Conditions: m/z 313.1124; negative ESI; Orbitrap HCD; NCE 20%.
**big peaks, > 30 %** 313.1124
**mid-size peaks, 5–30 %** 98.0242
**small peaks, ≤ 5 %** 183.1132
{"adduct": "[M-H]-", "formula": "C15H20ClFN2O2", "smiles": "O=C(NC(CO)CN1CCCCC1)c1cc(F)cc(Cl)c1"}
